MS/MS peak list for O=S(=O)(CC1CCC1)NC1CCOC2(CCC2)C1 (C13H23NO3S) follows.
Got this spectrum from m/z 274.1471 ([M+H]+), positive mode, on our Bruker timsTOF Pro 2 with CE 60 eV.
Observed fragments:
{77.039, 100} {91.056, 36} {79.054, 25}.
Ion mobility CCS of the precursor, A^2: 160.2
